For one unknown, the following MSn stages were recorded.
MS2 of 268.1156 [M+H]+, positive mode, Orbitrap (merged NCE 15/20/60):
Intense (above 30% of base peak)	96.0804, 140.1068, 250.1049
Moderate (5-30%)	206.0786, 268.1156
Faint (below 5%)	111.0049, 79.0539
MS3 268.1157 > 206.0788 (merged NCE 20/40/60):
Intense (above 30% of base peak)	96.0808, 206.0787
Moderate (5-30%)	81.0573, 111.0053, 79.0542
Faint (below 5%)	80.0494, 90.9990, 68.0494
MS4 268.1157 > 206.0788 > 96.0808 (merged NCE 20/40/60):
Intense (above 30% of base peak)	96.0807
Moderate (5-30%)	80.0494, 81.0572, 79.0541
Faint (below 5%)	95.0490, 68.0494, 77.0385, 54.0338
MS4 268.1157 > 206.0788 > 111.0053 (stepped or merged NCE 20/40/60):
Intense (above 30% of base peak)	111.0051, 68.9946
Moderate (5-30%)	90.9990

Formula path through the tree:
C11H17F3NO3+ -(C2H6O2)-> C9H11F3NO+ -(C3HF3O)-> C6H10N+
C11H17F3NO3+ -(C2H6O2)-> C9H11F3NO+ -(C6H9N)-> C3H2F3O+
What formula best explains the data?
C11H16F3NO3
Structure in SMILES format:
FC(F)(F)CC(=O)N1CCCC(CCC(=O)O)C1
